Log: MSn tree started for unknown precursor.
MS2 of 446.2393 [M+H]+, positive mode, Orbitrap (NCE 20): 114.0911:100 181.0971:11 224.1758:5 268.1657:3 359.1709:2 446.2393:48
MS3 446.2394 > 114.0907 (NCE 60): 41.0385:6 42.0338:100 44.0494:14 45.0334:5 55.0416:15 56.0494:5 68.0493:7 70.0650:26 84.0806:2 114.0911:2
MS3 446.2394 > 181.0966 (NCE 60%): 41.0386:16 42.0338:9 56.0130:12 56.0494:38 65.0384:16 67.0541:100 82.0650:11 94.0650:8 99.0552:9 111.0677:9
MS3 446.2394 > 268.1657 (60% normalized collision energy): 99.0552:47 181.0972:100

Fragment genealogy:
C22H32N5O5+ -(C16H20N4O4)-> C6H12NO+
C22H32N5O5+ -(C13H19N3O3)-> C9H13N2O2+
{"formula": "C22H31N5O5", "name": "1-[3-(3,4-DIMETHOXYPHENYL)-1,2,4-OXADIAZOL-5-YL]-N-[2-(MORPHOLIN-4-YL)ETHYL]PIPERIDINE-4-CARBOXAMIDE", "smiles": "c1(-c2ccc(OC)c(OC)c2)noc(N2CCC(C(=O)NCCN3CCOCC3)CC2)n1"}
